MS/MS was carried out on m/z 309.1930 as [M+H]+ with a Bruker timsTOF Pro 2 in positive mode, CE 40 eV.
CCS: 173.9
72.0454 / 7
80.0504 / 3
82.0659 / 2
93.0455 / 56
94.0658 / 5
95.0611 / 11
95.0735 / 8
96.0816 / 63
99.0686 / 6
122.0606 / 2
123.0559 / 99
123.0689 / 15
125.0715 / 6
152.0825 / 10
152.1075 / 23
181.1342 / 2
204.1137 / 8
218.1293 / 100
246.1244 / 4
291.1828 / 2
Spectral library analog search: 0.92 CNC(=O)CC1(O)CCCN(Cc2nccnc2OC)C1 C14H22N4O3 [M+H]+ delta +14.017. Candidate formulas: C15H24N4O3 (+2.9 ppm), C13H21FN8 (-5.2 ppm), C9H25N8O2P (+6.2 ppm), C14H28O7 (+7.2 ppm); 14 CHNOPSFCl formulas within 10 ppm. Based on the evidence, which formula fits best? C15H24N4O3. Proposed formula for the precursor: C15H25N4O3+. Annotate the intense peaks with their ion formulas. 218.1293 C12H16N3O+; 204.1137 C11H14N3O+; 152.1075 C9H14NO+; 152.0825 C7H10N3O+; 123.0559 C6H7N2O+; 96.0816 C6H10N+; 95.0611 C5H7N2+; 93.0455 C5H5N2+. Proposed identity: 2-{3-hydroxy-1-[(3-methoxypyrazin-2-yl)methyl]piperidin-3-yl}-N,N-dimethylacetamide. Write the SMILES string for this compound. COc1nccnc1CN1CCCC(O)(CC(=O)N(C)C)C1.
